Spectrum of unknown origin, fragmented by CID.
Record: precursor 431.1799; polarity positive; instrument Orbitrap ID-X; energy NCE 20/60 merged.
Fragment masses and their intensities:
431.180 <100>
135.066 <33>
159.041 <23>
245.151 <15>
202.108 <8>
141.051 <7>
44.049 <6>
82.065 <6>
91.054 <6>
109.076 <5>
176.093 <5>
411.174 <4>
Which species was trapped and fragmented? [M+H]+
Uncharged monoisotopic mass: 430.1729
Formula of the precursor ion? C21H22F3N6O+
What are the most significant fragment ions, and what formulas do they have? 245.151 C12H17N6+, 202.108 C10H12N5+, 141.051 C8H7F2+, 135.066 C6H7N4+, 109.076 C6H9N2+, 91.054 C7H7+, 82.065 C5H8N+, 44.049 C2H6N+
What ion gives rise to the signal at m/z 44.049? C2H6N+
Single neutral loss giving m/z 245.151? C9H5F3O
Do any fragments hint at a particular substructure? 91.054 = benzyl/tropylium
Formula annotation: C21H21F3N6O
Ring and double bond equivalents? 13
Groups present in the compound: amide; benzene ring; pyrrolidine; trifluoromethyl
Compound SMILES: Cc1nnc2ccc(N3CC4CN(C(=O)Cc5cccc(C(F)(F)F)c5)CC4C3)nn12
